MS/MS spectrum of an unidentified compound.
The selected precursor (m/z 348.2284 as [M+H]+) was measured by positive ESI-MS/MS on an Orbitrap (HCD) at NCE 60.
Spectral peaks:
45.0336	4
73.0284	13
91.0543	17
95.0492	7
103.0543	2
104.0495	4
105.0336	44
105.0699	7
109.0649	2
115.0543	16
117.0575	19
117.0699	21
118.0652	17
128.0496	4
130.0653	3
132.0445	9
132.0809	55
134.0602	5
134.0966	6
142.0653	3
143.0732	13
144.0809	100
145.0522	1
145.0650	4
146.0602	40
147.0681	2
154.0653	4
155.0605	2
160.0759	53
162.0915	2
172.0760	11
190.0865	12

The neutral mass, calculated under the [M+H]+ assumption, is 348.2284 - 1.0073 = 347.2211 Da.
Exam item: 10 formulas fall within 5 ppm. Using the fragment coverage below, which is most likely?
C19H29N3O3 +0.7 ppm, 99%
C17H31F2N3S +1.3 ppm, 6%
C12H29N9OS -1.3 ppm, 9%
C9H27F2N9O3 +1.8 ppm, 21%
C13H30N7O2P +3.6 ppm, 18%
Fragments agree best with C19H29N3O3, which has 7 rings plus double bonds and a +0.7 ppm error.
Proposed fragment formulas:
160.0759 C10H10NO+, loss of C9H20N2O2
146.0602 C9H8NO+, loss of C10H22N2O2
144.0809 C10H10N+, loss of C9H20N2O3
132.0809 C9H10N+, loss of C10H20N2O3
117.0699 C9H9+, loss of C10H21N3O3
117.0575 C8H7N+, loss of C11H23N2O3
105.0336 C7H5O+, loss of C12H25N3O2; benzoyl
Confirmed: CC(C)(O)CN1CCN(C(=O)c2ccccc2N2CCOCC2)CC1 (C19H29N3O3).
